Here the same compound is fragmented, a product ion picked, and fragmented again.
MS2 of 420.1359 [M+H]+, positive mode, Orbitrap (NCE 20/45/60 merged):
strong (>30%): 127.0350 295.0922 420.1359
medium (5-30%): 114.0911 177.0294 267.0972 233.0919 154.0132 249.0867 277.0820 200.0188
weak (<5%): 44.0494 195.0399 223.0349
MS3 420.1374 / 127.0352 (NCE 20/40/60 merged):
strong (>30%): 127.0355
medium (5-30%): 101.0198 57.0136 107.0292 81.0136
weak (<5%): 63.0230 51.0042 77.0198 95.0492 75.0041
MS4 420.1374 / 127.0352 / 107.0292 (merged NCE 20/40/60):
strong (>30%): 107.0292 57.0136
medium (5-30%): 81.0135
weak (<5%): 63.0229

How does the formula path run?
C20H20F2N3O5+, minus C13H15N3O5 gives C7H5F2+, minus FH gives C7H4F+
Question: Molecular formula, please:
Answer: C20H19F2N3O5
Question: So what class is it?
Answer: Pyridinecarboxylic acids and derivatives
Question: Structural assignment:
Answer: CC1CCOC2Cn3cc(C(=O)NCc4ccc(F)cc4F)c(=O)c(O)c3C(=O)N12
Question: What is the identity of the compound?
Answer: Dolutegravir
